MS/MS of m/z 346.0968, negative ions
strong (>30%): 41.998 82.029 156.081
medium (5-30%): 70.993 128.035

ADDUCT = [M+Cl]-
FORMULA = C17H17N3O3
SMILES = c1(C(=O)NC2CCC(=O)NC2=O)cc(C)nc2ccc(C)cc12
INSTRUMENT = Orbitrap ID-X
COLLISION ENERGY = 60% (normalized)
